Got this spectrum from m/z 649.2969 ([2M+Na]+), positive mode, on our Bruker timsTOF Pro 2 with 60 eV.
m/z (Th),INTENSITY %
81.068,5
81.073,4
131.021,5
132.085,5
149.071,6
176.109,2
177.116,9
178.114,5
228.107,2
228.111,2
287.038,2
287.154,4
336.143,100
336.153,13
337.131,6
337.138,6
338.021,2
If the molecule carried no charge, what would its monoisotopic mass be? 313.1539
Candidate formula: C16H19N5O2
Formula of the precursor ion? C32H38N10NaO4+
Fragment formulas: 336.143 C16H19N5NaO2+; 149.071 C8H9N2O+; 131.021 C5H4N2NaO+
Structural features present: amide, aniline nitrogen, benzene ring, pyrrolidine, pyrazole
Can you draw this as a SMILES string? Cc1c[nH]nc1C(=O)Nc1cc(C(N)=O)ccc1N1CCCC1
